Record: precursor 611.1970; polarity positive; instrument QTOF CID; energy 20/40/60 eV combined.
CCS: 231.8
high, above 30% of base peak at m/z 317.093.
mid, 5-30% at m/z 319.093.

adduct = [2M+Na]+
neutral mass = 294.1038
formula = C14H18N2O3S
